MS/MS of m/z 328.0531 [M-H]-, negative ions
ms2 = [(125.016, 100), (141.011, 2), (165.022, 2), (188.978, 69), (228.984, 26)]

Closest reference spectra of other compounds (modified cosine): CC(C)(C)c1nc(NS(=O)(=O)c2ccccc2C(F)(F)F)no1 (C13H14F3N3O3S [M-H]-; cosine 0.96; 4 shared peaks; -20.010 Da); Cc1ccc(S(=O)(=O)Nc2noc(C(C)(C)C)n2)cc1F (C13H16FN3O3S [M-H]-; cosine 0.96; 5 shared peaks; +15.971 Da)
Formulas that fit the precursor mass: C13H16ClN3O3S (+0.9 ppm), C14H9ClFN7 (+3.6 ppm), C9H15ClF2N5O2P (-4.9 ppm); 81 CHNOPSFCl formulas within 10 ppm
Which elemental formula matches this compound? C13H16ClN3O3S
Does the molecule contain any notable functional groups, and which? sulfonamide, benzene ring, aryl chloride
SMILES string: Cc1cc(Cl)ccc1S(=O)(=O)Nc1noc(C(C)(C)C)n1
Which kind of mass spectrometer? Bruker timsTOF Pro 2
Energy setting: 40 eV
CCS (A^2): 173.8
